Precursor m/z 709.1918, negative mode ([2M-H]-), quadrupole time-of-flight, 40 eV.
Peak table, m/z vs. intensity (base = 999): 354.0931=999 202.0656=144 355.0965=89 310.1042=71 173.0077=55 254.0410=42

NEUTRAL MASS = 355.1002
FORMULA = C15H18FN3O4S
GROUPS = carboxylic acid, sulfonamide, benzene ring, pyrazole, aryl fluoride
SMILES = c1c(NS(=O)(=O)c2cc(C(=O)O)cc(F)c2C)cnn1C(C)(C)C
